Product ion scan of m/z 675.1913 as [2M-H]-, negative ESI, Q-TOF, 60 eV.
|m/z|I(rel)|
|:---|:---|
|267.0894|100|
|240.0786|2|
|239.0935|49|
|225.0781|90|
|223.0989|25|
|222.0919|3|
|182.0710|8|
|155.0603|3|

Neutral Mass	338.0991
Formula	C15H13F3N4O2
Groups	alcohol, benzene ring, pyrazole, pyrimidine, trifluoromethyl
Smiles	Cc1ccccc1-n1ncc2c(=O)n(CC(O)C(F)(F)F)cnc21
